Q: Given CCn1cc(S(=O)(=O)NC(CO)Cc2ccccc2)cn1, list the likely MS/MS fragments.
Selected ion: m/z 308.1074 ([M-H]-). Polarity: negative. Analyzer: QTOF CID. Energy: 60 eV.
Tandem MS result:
<peakList>
  <peak mz="67.031" intensity="7" label="C3H3N2-"/>
  <peak mz="77.966" intensity="46" label="NO2S-"/>
  <peak mz="80.038" intensity="5" label="C4H4N2-"/>
  <peak mz="95.062" intensity="100" label="C5H7N2-"/>
  <peak mz="117.984" intensity="5"/>
  <peak mz="159.023" intensity="6" label="C5H7N2O2S-"/>
</peakList>
CCS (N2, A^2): 171.8
